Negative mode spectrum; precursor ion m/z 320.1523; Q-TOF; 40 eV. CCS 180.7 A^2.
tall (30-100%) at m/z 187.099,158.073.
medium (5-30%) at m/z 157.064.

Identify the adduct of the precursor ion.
[M-H]-
Molecular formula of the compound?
C18H19N5O
Best-matching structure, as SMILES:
Cc1ccc(CC(=O)NCCc2nc(-c3ccccc3)n[nH]2)cn1
